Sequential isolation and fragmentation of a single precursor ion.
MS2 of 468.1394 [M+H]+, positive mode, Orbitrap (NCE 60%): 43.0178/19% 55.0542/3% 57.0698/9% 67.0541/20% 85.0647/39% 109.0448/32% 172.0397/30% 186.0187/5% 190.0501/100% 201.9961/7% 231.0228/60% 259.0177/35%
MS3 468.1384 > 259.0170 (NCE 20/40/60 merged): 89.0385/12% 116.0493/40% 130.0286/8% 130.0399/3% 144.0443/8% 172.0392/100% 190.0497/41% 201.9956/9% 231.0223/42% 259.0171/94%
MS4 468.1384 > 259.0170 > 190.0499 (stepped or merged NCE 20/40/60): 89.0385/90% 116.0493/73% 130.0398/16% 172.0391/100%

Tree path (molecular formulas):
C24H23FN3O4S+ -(C12H16FNO)-> C12H7N2O3S+
Q: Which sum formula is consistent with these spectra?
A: C24H22FN3O4S
Q: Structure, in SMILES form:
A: O=C(CSc1nc2c(oc3ccccc32)c(=O)n1CC1CCCO1)NCc1ccc(F)cc1
